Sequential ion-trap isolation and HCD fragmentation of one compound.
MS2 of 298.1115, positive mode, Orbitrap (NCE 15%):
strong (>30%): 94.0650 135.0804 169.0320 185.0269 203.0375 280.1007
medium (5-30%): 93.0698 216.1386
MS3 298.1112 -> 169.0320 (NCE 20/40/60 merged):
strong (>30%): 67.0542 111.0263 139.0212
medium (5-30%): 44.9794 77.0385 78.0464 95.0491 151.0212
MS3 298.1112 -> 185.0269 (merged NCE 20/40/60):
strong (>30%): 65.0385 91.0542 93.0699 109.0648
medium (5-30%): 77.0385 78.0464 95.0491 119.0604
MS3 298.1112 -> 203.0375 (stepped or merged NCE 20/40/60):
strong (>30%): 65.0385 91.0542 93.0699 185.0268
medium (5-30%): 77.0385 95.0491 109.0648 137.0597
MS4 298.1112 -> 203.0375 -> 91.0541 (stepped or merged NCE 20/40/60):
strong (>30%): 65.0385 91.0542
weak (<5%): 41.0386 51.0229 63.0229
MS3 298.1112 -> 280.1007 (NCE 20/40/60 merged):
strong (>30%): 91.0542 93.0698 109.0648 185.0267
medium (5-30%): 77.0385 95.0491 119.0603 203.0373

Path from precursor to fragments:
C14H20NO4S+ -(C6H11NO2)-> C8H9O2S+
C14H20NO4S+ -(C6H11NO)-> C8H9O3S+
C14H20NO4S+ -(H2O)-> C14H18NO3S+
Adduct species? [M+H]+. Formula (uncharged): C14H19NO4S. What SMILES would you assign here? COc1ccc(C)cc1S(=O)(=O)N1CC(O)(C2CC2)C1.
